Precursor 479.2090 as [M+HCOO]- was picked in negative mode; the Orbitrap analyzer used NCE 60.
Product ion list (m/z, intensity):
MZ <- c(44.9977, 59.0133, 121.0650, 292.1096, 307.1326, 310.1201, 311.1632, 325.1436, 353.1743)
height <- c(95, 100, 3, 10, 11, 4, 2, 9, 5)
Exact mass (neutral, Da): 434.2105. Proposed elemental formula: C24H31FO6. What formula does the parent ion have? C25H32FO8-. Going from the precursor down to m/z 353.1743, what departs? C3H7FO4. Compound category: Steroids and steroid derivatives / Pregnane steroids. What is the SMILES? CC(=O)OCC(=O)C1(O)C(C)CC2C3CCC4=CC(=O)C=CC4(C)C3(F)C(O)CC21C. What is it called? Dexamethasone acetate.
